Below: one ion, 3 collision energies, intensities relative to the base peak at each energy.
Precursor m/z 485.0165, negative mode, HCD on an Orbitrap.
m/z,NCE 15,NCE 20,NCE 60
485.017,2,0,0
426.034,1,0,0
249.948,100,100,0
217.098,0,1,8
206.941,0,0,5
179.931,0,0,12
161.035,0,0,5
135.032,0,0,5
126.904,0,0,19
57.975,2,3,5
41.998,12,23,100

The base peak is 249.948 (C5H5IN3O-) when the collision energy is low and 41.998 (CNO-) when it is high.
ADDUCT: [M-H]-
FRAGMENTS: 249.948 C5H5IN3O-; 126.904 I-; 41.998 CNO-
FORMULA: C17H19IN4O3S
SMILES: CCCCOC(=O)c1ccc(NC(=S)NC(=O)c2c(I)cnn2C)cc1
